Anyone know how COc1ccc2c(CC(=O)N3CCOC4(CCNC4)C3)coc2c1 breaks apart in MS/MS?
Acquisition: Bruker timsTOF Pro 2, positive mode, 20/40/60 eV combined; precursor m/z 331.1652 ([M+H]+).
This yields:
Product m/z: 331.1666,82.0657,161.0604,250.1087,244.0297,189.0556,133.0656,134.0967,163.0762,117.0703,118.0418
abundance: 1.00,0.54,0.29,0.19,0.09,0.08,0.05,0.03,0.03,0.02,0.02
annotation: C18H23N2O4+,C5H8N+,C10H9O2+,C13H16NO4+,-,C11H9O3+,C9H9O+,-,C10H11O2+,C9H9+,C8H6O+
CCS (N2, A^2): 174.8
